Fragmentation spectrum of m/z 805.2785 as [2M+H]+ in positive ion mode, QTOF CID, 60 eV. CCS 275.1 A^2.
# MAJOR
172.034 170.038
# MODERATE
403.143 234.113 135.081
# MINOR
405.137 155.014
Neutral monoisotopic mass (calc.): 402.1346
Candidate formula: C21H23ClN2O4
Precursor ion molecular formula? C42H47Cl2N4O8+
Compute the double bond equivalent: 11
What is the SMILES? COc1ccc(CCNC(=O)C2CC(=O)N(c3cc(Cl)ccc3OC)C2)cc1
